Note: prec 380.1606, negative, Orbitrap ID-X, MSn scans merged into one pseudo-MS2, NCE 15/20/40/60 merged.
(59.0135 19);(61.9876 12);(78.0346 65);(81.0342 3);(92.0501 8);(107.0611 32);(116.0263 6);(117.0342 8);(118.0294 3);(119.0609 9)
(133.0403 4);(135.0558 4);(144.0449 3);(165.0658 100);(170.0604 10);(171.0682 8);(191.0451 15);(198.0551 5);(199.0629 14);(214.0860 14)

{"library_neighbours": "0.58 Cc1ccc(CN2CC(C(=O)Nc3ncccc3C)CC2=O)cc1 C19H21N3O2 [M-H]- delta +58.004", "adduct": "[M-H]-", "candidate_formulas": "C14H20FN9O3 (+1.5 ppm), C21H23N3O4 (-2.6 ppm), C10H24F4N7O2P (+3.6 ppm); 39 CHNOPSFCl formulas within 5 ppm", "formula": "C21H23N3O4", "fragments": "214.0860 C13H12NO2-, 199.0629 C12H9NO2-, 170.0604 C11H8NO-, 165.0658 C8H9N2O2-, 119.0609 C7H7N2-, 107.0611 C6H7N2-, 78.0346 C5H4N-, 59.0135 C2H3O2-", "smiles": "COc1ccc(C2C(C(=O)NCc3ccncc3)OCC(=O)N2C2CC2)cc1"}
